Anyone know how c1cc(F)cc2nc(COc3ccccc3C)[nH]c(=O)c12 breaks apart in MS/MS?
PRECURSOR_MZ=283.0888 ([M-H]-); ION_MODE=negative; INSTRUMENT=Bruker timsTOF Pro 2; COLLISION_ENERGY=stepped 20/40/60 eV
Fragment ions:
(107.0502, 3) C7H7O-, (114.0225, 2) C7H2N2-, (116.0508, 4), (120.0253, 2), (148.0443, 4) C8H5FN2-, (175.0319, 12) C9H4FN2O-, (176.0395, 100) C9H5FN2O-, (226.0676, 3), (235.0692, 2), (253.0787, 24) C15H10FN2O-, (283.0890, 84) C16H12FN2O2-
Ion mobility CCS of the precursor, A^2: 165.8
